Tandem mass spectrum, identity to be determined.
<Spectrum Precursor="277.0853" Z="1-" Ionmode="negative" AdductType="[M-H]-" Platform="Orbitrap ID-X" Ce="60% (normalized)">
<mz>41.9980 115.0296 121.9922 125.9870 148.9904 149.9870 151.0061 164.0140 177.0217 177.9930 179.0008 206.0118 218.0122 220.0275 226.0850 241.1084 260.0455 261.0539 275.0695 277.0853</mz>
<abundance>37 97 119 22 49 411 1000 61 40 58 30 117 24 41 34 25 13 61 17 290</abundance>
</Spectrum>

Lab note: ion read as [M-H]-, so M = 277.0853 + 1.0073 = 278.0926 Da.
5 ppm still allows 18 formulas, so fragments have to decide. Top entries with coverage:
C11H11FN6O2 -0.6 ppm, 52%
C12H15N4O2P -2.5 ppm, 96%
C13H15ClN4O -3.1 ppm, 100%
C14H10N6O +3.5 ppm, 55%
C10H18N2O5S -3.8 ppm, 69%
The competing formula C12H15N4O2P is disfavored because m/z 241.1084, explained by C13H15ClN4O as C13H13N4O-, is not a subformula ion of it.
C13H15ClN4O is favoured by the fragmentation data (-3.1 ppm; RDBE 8).
Sub-formulas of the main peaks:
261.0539 C12H10ClN4O-, loss of CH4
226.0850 C12H10N4O-, loss of CH4Cl
220.0275 C10H7ClN3O-, loss of C3H7N
206.0118 C9H5ClN3O-, loss of C4H9N
177.9930 C8H3ClN2O-, loss of C5H11N2
151.0061 C7H4ClN2-, loss of C6H10N2O
148.9904 C7H2ClN2-, loss of C6H12N2O
115.0296 C7H3N2-, loss of C6H11ClN2O
41.9980 CNO-, loss of C12H14ClN3; cyanate
Fragment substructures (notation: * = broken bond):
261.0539 *N1CCN(C(=O)c2n[nH]c3ccc(Cl)cc23)CC1
226.0850 *c1ccc2[nH]nc(C(=O)N3CCN(*)CC3)c2c1
177.9930 *C(=O)c1n[nH]c2ccc(Cl)cc12
151.0061 *c1n[nH]c2ccc(Cl)cc12
Best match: CN1CCN(C(=O)c2n[nH]c3ccc(Cl)cc23)CC1 [C13H15ClN4O]
